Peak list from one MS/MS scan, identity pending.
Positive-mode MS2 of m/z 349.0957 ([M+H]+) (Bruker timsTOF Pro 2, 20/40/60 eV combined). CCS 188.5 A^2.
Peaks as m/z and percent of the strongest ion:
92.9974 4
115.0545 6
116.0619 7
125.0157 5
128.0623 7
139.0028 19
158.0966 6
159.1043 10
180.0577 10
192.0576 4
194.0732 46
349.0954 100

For [M+H]+ the neutral molecule weighs 349.0957 - 1.0073 = 348.0884.
Taking C17H17ClN2O4 from the 109 candidates at 10 ppm (+2.1 ppm error, RDBE 10).
Here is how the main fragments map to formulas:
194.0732 C11H13ClN+, loss of C6H5NO4
180.0577 C10H11ClN+, loss of C7H7NO4
159.1043 C11H13N+, loss of C6H5ClNO4
158.0966 C11H12N+, loss of C6H6ClNO4
139.0028 C6H3O4+, loss of C11H15ClN2
128.0623 C10H8+, loss of C7H10ClN2O4
116.0619 C9H8+, loss of C8H10ClN2O4
Likely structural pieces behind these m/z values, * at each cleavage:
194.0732 *C1CCN(C)C1c1ccc(Cl)cc1
159.1043 *c1ccc(C2C(*)CCN2C)cc1
158.0966 *c1ccc(C2C(*)CCN2C)cc1
139.0028 *C(=O)c1cc(C(=O)O)co1
This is rac-5-{[(2R,3S)-2-(4-chlorophenyl)-1-methylpyrrolidin-3-yl]carbamoyl}furan-3-carboxylic acid (C17H17ClN2O4): CN1CCC(NC(=O)c2cc(C(=O)O)co2)C1c1ccc(Cl)cc1
